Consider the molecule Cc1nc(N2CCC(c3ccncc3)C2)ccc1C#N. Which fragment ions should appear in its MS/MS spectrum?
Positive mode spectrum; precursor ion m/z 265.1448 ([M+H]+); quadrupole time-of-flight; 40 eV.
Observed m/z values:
91.055 4 C7H7+
92.050 4 C6H6N+
93.058 8 C6H7N+
104.050 6 C7H6N+
106.066 8 C7H8N+
117.045 18 C7H5N2+
117.058 14 C8H7N+
118.066 17 C8H8N+
119.073 7 C8H9N+
120.081 100 C8H10N+
132.081 17 C9H10N+
146.072 61 C8H8N3+
CCS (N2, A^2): 174.2
